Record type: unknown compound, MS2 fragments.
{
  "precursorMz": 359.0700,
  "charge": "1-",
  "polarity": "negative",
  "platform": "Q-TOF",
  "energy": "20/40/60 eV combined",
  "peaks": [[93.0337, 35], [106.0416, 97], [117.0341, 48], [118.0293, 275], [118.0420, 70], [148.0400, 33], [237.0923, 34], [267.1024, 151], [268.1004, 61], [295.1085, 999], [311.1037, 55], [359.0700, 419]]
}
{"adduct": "[M-H]-", "precursor_ion": "C17H15N2O5S-", "formula": "C17H16N2O5S", "groups": "sulfonamide, benzene ring", "smiles": "CC(NS(=O)(=O)Cc1noc2ccccc12)c1ccc2c(c1)OCO2"}
